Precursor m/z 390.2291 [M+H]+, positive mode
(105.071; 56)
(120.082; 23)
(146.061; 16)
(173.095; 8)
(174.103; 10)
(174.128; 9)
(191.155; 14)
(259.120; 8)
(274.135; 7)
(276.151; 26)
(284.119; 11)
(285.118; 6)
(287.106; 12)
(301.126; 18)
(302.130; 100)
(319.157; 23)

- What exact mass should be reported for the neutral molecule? 389.2216
- Candidate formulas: C23H27N5O (+0.7 ppm), C19H33ClFN3O2 (-7.0 ppm), C20H31N5OS (-8.0 ppm); 46 CHNOPSFCl formulas within 10 ppm
- Empirical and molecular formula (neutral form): C23H27N5O
- Label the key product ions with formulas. 319.157 C19H19N4O+, 302.130 C19H16N3O+, 105.071 C8H9+
- Which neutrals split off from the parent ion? C4H9N (pyrrolidine) to 319.157
- Identify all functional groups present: tertiary amine, urea, benzene ring, pyrrolidine, pyrazole
- Assigned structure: Cn1cc(-c2ccccc2)c(NC(=O)NCc2cccc(CN3CCCC3)c2)n1
- Which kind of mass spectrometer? Bruker timsTOF Pro 2
- Which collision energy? 40 eV
- Collision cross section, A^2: 196.1
